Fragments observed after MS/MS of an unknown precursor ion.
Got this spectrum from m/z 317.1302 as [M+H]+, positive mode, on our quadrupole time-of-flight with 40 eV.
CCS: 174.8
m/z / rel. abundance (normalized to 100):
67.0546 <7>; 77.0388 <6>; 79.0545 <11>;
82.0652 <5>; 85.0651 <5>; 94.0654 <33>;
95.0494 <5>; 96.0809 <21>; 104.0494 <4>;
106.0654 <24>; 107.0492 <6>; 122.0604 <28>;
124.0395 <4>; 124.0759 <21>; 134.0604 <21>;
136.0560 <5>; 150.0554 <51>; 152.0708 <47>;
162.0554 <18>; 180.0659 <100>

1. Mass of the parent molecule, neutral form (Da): 316.1223
2. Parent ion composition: C17H18FN2O3+
3. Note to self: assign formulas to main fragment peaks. 180.0659 C9H10NO3+, 152.0708 C8H10NO2+, 150.0554 C8H8NO2+, 124.0759 C7H10NO+, 122.0604 C7H8NO+, 106.0654 C7H8N+, 96.0809 C6H10N+, 94.0654 C6H8N+
4. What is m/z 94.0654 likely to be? C6H8N+
5. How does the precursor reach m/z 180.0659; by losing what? C8H8FN
6. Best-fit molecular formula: C17H17FN2O3
7. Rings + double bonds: 10
8. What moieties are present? amide; benzene ring; aryl fluoride
9. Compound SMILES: O=C(c1coc(C2CCOCC2)n1)N1CCc2ccc(F)cc21
